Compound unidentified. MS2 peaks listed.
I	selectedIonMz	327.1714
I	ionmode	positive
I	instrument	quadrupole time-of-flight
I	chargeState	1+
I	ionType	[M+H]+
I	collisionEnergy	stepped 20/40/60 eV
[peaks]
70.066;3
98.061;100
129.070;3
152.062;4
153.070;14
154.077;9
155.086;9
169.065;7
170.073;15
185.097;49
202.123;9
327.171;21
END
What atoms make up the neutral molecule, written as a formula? C19H22N2O3. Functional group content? amide, lactam, methoxy, benzene ring. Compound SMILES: COc1ccc2ccccc2c1CCNC(=O)C1CCC(=O)N1C.
